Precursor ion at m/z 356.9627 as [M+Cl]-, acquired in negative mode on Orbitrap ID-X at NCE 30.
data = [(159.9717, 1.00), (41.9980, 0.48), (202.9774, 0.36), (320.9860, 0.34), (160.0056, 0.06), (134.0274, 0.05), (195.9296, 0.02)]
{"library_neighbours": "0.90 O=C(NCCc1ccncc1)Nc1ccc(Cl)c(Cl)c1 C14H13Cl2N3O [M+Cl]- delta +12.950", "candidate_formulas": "C13H2F4N4S (-1.0 ppm), C8H8FN4O5PS (-1.3 ppm), C11H12Cl2N2O3S (-3.9 ppm); 52 CHNOPSFCl formulas within 5 ppm", "formula": "C11H12Cl2N2O3S", "fragments": "202.9774 C7H5Cl2N2O-; 159.9717 C6H4Cl2N-; 41.9980 CNO-", "diagnostic_ions": "41.9980 = cyanate", "groups": "sulfone, urea, benzene ring, aryl chloride", "smiles": "O=C(Nc1ccc(Cl)c(Cl)c1)NC1CCS(=O)(=O)C1"}
